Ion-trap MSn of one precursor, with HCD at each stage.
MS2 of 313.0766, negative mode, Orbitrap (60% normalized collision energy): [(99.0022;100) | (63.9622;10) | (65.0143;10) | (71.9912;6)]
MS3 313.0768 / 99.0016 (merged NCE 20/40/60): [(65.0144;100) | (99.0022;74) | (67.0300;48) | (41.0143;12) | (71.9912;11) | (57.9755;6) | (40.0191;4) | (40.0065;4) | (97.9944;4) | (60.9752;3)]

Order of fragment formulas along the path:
C15H13N4O2S-, minus C12H10N2O2 gives C3H3N2S-
1. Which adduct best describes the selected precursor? [M-H]-
2. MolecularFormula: C15H14N4O2S
3. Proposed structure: O=C(CCCc1nc(-c2ccccc2)no1)Nc1nccs1
4. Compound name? 4-(3-phenyl-1,2,4-oxadiazol-5-yl)-N-(1,3-thiazol-2-yl)butanamide
